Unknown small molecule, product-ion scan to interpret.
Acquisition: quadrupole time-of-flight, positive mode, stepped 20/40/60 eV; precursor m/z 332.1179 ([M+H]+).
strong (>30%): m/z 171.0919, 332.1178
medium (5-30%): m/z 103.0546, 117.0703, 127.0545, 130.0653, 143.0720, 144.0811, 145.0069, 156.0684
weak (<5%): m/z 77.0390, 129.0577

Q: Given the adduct [M+H]+, what is the neutral mass? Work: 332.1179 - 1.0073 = 331.1106 Da.
formula_candidates=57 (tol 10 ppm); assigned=C15H17N5O2S; error=+1.0 ppm; rdbe=10
My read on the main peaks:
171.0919 C11H11N2+, loss of C4H7N3O2S
156.0684 C10H8N2+, loss of C5H10N3O2S
145.0069 C4H5N2O2S+, loss of C11H13N3
103.0546 C8H7+, loss of C7H11N5O2S
77.0390 C6H5+, loss of C9H13N5O2S; phenyl
Q: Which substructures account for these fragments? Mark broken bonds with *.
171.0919 *C(C)c1cccc(-n2cccn2)c1
156.0684 *C(*)c1cccc(-n2cccn2)c1
145.0069 *S(=O)(=O)c1cnn(C)c1
103.0546 *c1cccc(C(*)C)c1
Structure: CC(NS(=O)(=O)c1cnn(C)c1)c1cccc(-n2cccn2)c1 (C15H17N5O2S).
